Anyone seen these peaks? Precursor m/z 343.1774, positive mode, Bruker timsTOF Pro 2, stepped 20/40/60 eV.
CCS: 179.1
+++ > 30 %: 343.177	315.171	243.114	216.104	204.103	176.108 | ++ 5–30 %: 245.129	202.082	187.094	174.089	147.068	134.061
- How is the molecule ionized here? [M+H]+
- Mass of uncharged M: 342.1692
- Molecular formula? C18H22N4O3
- Compute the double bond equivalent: 10
- Compound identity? 2,6-dimethyl-4-{1-[(3-methyloxetan-3-yl)methyl]-1H-1,2,3-triazole-4-carbonyl}-3,4-dihydro-2H-1,4-benzoxazine
- Structure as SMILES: Cc1ccc2c(c1)N(C(=O)c1cn(CC3(C)COC3)nn1)CC(C)O2
